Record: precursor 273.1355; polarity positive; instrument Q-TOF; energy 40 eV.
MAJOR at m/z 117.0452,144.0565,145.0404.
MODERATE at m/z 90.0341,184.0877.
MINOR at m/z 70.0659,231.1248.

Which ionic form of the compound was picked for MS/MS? [M+H]+. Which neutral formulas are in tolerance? C12H21N2O3P (-2.8 ppm), C14H16N4O2 (+3.3 ppm), C11H20ClF3N2 (+5.6 ppm); 19 CHNOPSFCl formulas within 10 ppm. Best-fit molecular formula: C14H16N4O2. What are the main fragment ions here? 231.1248 C12H15N4O+, 184.0877 C11H10N3+, 145.0404 C8H5N2O+, 144.0565 C8H6N3+, 117.0452 C7H5N2+. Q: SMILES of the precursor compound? CC(=O)N1CC(C)(NC(=O)c2cc3cccn3cn2)C1.
